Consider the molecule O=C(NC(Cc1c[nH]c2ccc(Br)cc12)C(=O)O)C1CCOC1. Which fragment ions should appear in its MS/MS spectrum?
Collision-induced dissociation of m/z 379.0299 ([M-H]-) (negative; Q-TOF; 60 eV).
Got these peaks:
DOMINANT (above 30% of base peak): 78.919 [Br-]. INTERMEDIATE (5-30%): 74.026 [C2H4NO2-]	84.046 [C4H6NO-]	98.061 [C5H8NO-]	193.961 [C8H5BrN-]. MINOR (below 5%): 84.057 [C5H8O-]	110.063 [C6H8NO-]	154.050 [C7H8NO3-]	207.977 [C9H7BrN-]	219.977 [C10H7BrN-].
Collision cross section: 180.0
